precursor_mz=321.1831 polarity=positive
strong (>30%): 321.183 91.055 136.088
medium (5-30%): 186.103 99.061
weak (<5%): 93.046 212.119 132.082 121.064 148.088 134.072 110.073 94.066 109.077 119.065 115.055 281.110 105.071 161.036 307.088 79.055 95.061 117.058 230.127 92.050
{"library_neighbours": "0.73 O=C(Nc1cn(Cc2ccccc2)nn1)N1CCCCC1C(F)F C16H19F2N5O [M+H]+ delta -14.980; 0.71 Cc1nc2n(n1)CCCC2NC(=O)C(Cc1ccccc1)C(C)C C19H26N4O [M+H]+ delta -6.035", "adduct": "[M+H]+", "neutral_mass": "320.1749", "formula": "C18H20N6", "precursor_ion": "C18H21N6+", "fragments": "212.119 C13H14N3+; 186.103 C11H12N3+; 148.088 C8H10N3+; 136.088 C7H10N3+; 134.072 C7H8N3+; 121.064 C6H7N3+; 93.046 C5H5N2+; 91.055 C7H7+", "diagnostic_ions": "91.055 = benzyl/tropylium", "smiles": "n1c(C)ccnc1N1CCn2c(CCc3ccccc3)nnc2C1", "instrument": "Bruker timsTOF Pro 2", "collision_energy": "stepped 20/40/60 eV", "ccs": "176.7"}
